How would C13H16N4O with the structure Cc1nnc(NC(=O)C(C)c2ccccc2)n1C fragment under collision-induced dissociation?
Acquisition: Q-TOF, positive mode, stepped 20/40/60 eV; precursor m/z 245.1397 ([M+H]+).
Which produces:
peak_mz  Relative  label
77.040  0.093  C6H5+
79.055  0.064  C6H7+
103.055  0.071  C8H7+
105.071  0.464  C8H9+
113.083  1.000  C4H9N4+
245.140  0.265  C13H17N4O+
